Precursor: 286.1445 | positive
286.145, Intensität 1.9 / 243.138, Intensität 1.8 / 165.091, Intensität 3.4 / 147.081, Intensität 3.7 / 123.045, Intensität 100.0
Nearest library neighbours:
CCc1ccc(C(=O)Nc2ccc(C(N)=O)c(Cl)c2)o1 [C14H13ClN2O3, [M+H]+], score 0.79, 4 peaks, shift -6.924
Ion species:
[M+H]+
Exact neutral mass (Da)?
285.1365
From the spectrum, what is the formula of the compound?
C17H19NO3
What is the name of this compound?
N-[1-(4-methoxyphenyl)cyclopropyl]-3,5-dimethylfuran-2-carboxamide
Structural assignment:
COc1ccc(C2(NC(=O)c3oc(C)cc3C)CC2)cc1
MS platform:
Bruker timsTOF Pro 2
Collision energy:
20 eV
